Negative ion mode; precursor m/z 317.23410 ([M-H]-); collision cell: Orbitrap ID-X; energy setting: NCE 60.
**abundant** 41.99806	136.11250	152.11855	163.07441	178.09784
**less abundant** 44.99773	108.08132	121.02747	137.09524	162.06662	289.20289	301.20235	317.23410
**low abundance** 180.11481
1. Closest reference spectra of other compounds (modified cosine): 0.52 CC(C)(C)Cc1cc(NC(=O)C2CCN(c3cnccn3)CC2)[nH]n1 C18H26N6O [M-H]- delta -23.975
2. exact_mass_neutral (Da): 318.2420
3. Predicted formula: C18H30N4O
4. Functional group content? urea; piperidine; pyrazole
5. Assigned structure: CC1CCN(C(=O)Nc2cc(C(C)(C)C)nn2C)CC12CCC2
